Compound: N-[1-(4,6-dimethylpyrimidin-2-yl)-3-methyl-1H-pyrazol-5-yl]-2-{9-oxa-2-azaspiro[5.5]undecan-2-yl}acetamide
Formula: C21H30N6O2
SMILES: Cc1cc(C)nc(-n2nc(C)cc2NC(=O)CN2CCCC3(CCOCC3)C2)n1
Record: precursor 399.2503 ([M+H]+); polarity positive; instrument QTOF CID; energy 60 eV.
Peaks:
Major [> 30 %]: 168.139 [C10H18NO+]
Moderate [5–30 %]: 204.125 [C10H14N5+] 124.113 [C8H14N+] 123.081 [C8H11O+] 95.086 [C7H11+] 93.070 [C7H9+]
Minor [≤ 5 %]: 91.054 [C7H7+]
